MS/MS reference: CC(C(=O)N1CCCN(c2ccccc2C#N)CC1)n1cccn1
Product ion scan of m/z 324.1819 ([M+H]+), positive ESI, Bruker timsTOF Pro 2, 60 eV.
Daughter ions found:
95.061 100 C5H7N2+
129.046 14 C8H5N2+
145.076 14 C9H9N2+
69.045 12 C3H5N2+
130.065 12 C9H8N+
68.050 11 C4H6N+
131.061 9 C8H7N2+
157.077 7 C10H9N2+
156.081 5 C11H10N+
185.108 4 C12H13N2+
118.065 4 C8H8N+
Collision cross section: 170.9
